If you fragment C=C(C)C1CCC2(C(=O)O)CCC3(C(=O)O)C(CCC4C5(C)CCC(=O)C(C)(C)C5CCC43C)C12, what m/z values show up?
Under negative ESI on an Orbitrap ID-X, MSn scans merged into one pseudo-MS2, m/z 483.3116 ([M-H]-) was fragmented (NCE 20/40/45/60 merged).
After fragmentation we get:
large	439.3195,483.3095
medium	395.3296,421.3091,437.3038
